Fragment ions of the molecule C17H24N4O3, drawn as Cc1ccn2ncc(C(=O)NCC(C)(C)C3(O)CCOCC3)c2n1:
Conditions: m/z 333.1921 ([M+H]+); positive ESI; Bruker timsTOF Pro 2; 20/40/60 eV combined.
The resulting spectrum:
160.051	100	C8H6N3O+
189.078	15	C9H9N4O+
315.183	6	C17H23N4O2+
132.057	5	C7H6N3+
105.045	4
333.192	2	C17H25N4O3+
